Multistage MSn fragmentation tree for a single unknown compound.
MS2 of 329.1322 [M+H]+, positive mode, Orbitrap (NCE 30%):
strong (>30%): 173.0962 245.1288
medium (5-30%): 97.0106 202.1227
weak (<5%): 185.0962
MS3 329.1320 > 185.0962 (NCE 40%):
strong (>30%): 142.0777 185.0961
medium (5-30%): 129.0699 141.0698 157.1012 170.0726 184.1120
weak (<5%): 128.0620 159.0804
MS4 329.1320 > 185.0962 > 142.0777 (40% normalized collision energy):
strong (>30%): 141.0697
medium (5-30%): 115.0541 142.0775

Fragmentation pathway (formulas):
C18H21N2O2S+ -(C5H8N2OS)-> C13H13O+ -(C2H3O)-> C11H10+
- Predicted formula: C18H20N2O2S
- Compound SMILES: Cc1cc2c(cc1C)C1CC(C)(O2)N(Cc2cccs2)C(=O)N1
